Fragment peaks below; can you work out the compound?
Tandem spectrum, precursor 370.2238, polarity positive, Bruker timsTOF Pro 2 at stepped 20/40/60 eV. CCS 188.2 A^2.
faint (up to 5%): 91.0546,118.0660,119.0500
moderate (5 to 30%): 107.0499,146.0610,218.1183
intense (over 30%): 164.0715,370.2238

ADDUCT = [M+H]+
FORMULA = C20H27N5O2
SMILES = Cc1nc2n(n1)CC(NCc1ccccc1OCC(=O)NCC1CC1)CC2
